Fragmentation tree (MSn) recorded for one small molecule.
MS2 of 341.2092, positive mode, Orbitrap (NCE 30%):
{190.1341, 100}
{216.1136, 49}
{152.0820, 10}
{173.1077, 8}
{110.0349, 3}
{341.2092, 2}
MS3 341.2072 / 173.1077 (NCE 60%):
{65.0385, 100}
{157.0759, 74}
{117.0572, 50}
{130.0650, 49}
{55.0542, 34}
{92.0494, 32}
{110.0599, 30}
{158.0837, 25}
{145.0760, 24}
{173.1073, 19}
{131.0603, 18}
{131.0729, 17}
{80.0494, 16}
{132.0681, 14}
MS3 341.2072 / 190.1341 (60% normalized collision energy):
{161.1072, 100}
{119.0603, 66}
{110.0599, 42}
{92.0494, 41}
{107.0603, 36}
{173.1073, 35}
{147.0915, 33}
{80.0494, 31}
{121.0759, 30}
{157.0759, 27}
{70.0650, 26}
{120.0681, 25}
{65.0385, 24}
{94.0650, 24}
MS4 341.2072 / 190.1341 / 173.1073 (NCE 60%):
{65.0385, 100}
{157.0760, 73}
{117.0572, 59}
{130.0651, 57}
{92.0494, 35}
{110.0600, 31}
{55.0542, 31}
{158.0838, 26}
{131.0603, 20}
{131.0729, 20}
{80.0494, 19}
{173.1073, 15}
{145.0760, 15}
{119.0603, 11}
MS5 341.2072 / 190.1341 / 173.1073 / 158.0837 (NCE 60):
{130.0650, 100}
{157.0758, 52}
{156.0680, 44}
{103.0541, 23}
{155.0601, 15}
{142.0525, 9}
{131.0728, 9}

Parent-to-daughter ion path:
C18H25N6O+, minus C7H12N4O gives C11H13N2+
C18H25N6O+, minus C7H9N3O gives C11H16N3+, minus H3N gives C11H13N2+, minus CH3 gives C10H10N2+
1. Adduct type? [M+H]+
2. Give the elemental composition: C18H24N6O
3. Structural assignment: CC(C)n1cc(NC(=O)N2Cc3ncccc3N3CCCC3C2)cn1
